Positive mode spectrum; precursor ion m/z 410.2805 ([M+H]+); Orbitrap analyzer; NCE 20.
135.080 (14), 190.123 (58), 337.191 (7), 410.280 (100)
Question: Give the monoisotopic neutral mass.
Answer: 409.2729
Question: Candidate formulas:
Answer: C25H35N3O2 (+0.7 ppm), C19H41Cl2N5 (-1.7 ppm), C20H35F4N3O (+3.9 ppm), C19H37F2N3O4 (-4.9 ppm); 17 CHNOPSFCl formulas within 5 ppm
Question: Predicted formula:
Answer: C25H35N3O2
Question: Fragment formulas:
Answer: 337.191 C21H25N2O2+; 190.123 C12H16NO+; 135.080 C9H11O+
Question: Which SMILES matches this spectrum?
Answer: CCN(CC)Cc1ccc(C(=O)N(CCc2ccccc2OC)C2CCNC2)cc1
